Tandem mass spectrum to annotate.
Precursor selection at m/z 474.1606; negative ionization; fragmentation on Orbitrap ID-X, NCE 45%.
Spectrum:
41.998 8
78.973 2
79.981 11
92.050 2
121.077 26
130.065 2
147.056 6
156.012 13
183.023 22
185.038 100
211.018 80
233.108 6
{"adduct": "[M-H]-", "formula": "C25H25N5O3S", "rdbe": "16", "groups": "sulfonamide; urea; benzene ring; pyrazole", "smiles": "NS(=O)(=O)c1cccc(CNC(=O)NCc2cn(Cc3ccccc3)nc2-c2ccccc2)c1"}
